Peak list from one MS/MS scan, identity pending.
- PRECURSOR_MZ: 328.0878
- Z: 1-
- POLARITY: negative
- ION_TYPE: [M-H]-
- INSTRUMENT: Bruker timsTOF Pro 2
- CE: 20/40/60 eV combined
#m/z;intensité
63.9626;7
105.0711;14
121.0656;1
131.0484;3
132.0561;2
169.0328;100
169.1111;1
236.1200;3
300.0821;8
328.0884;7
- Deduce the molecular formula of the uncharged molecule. C15H15N5O2S
- What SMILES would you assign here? Cc1ccc(C)c(S(=O)(=O)Nc2ccccc2-n2cnnn2)c1
- Which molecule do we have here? 2,5-dimethyl-N-[2-(1H-1,2,3,4-tetrazol-1-yl)phenyl]benzene-1-sulfonamide
